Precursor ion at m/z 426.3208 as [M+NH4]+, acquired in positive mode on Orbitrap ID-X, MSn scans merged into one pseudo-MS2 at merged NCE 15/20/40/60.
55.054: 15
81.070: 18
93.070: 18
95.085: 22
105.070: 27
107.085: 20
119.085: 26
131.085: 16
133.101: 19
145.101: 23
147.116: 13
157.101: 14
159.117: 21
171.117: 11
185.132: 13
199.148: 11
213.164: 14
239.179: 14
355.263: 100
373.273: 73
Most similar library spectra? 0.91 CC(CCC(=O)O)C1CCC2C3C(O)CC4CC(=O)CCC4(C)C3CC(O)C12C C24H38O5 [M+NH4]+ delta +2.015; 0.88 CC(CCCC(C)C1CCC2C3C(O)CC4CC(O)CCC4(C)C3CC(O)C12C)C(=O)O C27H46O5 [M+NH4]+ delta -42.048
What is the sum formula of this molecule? C24H40O5
Major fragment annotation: 373.273 C24H37O3+, 355.263 C24H35O2+, 105.070 C8H9+
Structure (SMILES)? CC(CCC(=O)O)C1CCC2C3C(O)CC4CC(O)CCC4(C)C3CC(O)C12C
Identify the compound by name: cholic acid
